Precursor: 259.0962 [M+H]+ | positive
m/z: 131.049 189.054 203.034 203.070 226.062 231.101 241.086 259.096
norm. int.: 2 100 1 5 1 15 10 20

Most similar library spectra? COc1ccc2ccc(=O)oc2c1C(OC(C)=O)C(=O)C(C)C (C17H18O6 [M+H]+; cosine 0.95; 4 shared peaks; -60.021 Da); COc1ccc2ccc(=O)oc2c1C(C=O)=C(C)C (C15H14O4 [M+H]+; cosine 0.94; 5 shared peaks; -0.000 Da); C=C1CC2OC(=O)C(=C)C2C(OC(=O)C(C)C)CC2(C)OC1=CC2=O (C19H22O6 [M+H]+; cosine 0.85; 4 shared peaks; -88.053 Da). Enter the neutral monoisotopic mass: 258.0892. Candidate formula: C15H14O4. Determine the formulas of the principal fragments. 241.086 C15H13O3+, 231.101 C14H15O3+, 189.054 C11H9O3+. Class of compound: Phenylpropanoids and polyketides / Coumarins and derivatives. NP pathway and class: Shikimates and Phenylpropanoids > Coumarins > Simple coumarins. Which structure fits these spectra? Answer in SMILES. C=C(C)C(=O)Cc1c(OC)ccc2ccc(=O)oc12. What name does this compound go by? Murrayone. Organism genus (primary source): Murraya. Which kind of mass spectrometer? Orbitrap ID-X. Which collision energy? 20% (normalized).
